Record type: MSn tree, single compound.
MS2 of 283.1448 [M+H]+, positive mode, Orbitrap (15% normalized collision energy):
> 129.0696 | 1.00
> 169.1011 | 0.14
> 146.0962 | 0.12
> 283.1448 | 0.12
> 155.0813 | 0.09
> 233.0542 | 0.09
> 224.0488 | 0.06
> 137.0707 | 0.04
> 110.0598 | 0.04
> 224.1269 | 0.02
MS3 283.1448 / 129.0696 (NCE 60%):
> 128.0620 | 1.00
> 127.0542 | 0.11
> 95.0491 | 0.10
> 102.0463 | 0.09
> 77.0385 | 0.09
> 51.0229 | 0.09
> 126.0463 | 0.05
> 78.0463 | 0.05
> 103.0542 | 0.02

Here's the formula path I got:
C17H19N2O2+, minus C7H10N2O2 gives C10H9+
1. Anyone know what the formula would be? C17H18N2O2
2. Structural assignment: O=C(NC1C2Cc3ccccc3C21)C1CC(C2CC2)=NO1
